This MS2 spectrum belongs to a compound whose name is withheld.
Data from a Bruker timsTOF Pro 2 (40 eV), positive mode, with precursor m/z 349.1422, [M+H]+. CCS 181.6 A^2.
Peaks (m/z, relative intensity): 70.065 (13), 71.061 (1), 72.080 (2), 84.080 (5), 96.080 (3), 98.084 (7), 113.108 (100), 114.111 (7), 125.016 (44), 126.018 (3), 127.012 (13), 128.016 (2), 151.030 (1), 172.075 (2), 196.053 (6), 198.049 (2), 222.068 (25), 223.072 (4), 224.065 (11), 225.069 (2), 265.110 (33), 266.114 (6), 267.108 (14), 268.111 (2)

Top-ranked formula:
C17H21ClN4O2
What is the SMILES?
Cc1noc(C(C)N2CCN(C(=O)Cc3ccccc3Cl)CC2)n1
